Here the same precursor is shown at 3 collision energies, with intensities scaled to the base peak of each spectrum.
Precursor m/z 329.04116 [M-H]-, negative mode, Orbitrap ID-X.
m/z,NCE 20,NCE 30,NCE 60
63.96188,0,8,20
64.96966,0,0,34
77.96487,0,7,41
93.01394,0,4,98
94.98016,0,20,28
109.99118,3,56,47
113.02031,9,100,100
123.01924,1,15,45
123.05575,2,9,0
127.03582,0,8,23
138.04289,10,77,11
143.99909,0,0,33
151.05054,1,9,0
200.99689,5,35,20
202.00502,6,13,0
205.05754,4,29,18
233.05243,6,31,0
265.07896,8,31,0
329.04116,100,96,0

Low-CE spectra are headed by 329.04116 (C13H11F2N2O4S-); high-CE spectra are headed by 113.02031 (C6H3F2-).
1. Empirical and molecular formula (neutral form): C13H12F2N2O4S
2. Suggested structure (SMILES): COC(=O)C1=CN(Cc2cc(F)cc(F)c2)S(=O)(=O)N=C1C
